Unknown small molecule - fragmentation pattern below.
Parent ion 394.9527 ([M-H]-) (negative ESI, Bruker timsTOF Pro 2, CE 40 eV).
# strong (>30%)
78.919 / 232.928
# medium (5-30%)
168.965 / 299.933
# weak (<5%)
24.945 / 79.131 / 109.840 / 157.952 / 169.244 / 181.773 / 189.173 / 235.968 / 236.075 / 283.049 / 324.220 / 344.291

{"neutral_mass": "395.9591", "fragments": "299.933 C10H7BrNO3S-, 232.928 C7H6BrO2S-, 168.965 C7H6Br-, 78.919 Br-", "formula": "C12H11BrF2N2O4S", "rdbe": "7", "name": "5-bromo-N-[3-(difluoromethoxy)-5-methyl-1,2-oxazol-4-yl]-2-methylbenzene-1-sulfonamide", "smiles": "Cc1ccc(Br)cc1S(=O)(=O)Nc1c(OC(F)F)noc1C"}
